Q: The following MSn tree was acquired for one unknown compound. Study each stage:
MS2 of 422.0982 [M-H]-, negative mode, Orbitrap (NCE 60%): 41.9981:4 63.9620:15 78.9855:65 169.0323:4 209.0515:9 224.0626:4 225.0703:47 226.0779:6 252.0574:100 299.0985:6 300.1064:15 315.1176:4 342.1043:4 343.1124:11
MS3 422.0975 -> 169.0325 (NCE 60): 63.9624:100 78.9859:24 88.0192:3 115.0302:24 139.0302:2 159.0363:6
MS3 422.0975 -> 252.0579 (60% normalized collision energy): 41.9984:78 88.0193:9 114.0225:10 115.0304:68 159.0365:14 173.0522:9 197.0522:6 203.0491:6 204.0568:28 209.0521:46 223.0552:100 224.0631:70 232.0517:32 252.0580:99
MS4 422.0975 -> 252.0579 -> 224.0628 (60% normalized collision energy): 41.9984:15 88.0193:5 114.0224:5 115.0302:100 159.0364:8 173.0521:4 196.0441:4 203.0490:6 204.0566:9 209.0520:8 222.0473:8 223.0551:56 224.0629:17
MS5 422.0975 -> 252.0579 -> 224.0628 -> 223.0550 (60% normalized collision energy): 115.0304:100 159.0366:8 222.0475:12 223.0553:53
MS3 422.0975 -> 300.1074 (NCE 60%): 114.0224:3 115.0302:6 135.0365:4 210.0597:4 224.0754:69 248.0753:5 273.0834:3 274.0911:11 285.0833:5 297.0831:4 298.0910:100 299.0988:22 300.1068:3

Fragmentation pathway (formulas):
C22H17FN3O3S- -(C14H8FN3O)-> C8H9O2S-
C22H17FN3O3S- -(C8H10O2S)-> C14H7FN3O- -(CO)-> C13H7FN3- -(H)-> C13H6FN3-
Anyone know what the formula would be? C22H18FN3O3S. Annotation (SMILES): c12cccc(F)c1nc(-c1ccc(NC(=O)c3cc(S(C)(=O)=O)ccc3C)cc1)[nH]2.
